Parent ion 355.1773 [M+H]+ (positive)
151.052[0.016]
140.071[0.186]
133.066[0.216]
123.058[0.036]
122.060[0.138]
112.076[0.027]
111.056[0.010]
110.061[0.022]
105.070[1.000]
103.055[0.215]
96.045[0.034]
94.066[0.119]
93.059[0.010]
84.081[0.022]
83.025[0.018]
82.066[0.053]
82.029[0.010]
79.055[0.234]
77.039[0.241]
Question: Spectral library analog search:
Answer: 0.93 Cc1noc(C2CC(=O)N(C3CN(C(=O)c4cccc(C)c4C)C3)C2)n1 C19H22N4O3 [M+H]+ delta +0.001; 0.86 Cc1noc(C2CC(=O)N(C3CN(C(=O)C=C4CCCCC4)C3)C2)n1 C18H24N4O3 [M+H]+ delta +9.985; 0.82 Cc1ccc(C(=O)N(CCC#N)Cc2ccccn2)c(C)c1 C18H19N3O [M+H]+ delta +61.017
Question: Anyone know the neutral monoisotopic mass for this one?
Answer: 354.1692
Question: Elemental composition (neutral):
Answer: C19H22N4O3
Question: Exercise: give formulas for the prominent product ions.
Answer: 133.066 C9H9O+, 105.070 C8H9+, 77.039 C6H5+
Question: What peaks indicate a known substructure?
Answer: 77.039 = phenyl
Question: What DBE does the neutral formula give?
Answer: 11
Question: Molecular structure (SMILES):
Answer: Cc1ccc(C)c(C(=O)N2CC(N3CC(c4nc(C)no4)CC3=O)C2)c1
Question: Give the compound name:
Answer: 1-[1-(2,5-dimethylbenzoyl)azetidin-3-yl]-4-(3-methyl-1,2,4-oxadiazol-5-yl)pyrrolidin-2-one
Question: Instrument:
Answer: Bruker timsTOF Pro 2
Question: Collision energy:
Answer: 60 eV
Question: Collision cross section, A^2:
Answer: 188.9
